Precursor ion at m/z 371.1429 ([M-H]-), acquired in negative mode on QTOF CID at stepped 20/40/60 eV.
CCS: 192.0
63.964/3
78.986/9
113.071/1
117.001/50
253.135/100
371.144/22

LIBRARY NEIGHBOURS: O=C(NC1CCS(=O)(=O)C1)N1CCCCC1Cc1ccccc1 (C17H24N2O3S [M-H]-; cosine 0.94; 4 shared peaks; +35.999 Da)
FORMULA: C20H24N2O3S
PRECURSOR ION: C20H23N2O3S-
FRAGMENTS: 253.135 C16H17N2O-, 117.001 C4H5O2S-, 78.986 CH3O2S-, 63.964 O2S-
SMILES: O=C(NC1CCS(=O)(=O)C1)N1CCCC1Cc1cccc2ccccc12
